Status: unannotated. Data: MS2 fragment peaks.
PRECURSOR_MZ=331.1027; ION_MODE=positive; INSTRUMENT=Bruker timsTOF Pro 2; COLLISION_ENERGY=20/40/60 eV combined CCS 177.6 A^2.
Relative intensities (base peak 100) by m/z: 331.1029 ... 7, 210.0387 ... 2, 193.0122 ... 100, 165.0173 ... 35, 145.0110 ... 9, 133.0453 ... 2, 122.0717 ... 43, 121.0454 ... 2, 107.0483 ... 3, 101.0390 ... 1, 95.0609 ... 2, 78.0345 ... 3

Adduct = [M+H]+
Neutral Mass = 330.0951
Precursor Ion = C16H16FN4OS+
Fragments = 193.0122 C10H6FOS+; 165.0173 C9H6FS+; 122.0717 C6H8N3+
Formula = C16H15FN4OS
Rdbe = 11
Groups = amide; benzene ring; thiophene; aryl fluoride
Smiles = N(C(=O)c1sc2cccc(F)c2c1C)C1(c2nnc[nH]2)CCC1
Name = 4-fluoro-3-methyl-N-[1-(4H-1,2,4-triazol-3-yl)cyclobutyl]-1-benzothiophene-2-carboxamide
